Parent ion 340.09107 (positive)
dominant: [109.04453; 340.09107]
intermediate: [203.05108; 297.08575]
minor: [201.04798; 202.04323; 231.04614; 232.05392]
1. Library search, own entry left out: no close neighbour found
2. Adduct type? [M+H]+
3. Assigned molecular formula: C18H14FN3OS
4. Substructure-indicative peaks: 109.04453 = fluorobenzyl
5. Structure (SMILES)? Cc1cc(C)c2c(n1)sc1c(=O)n(Cc3ccc(F)cc3)cnc12
6. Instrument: Orbitrap ID-X
7. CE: NCE 20/60 merged
